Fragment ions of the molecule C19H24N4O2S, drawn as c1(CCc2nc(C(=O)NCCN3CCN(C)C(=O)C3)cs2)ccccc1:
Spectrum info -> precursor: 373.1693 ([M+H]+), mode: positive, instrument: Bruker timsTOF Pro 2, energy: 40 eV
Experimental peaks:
259.091 <100> C14H15N2OS+
216.049 <42> C12H10NOS+
215.064 <31> C12H11N2S+
91.055 <9> C7H7+
261.086 <7>
168.036 <6> C7H8N2OS+
141.103 <3> C7H13N2O+
72.081 <3> C4H10N+
218.044 <3>
CCS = 195.8
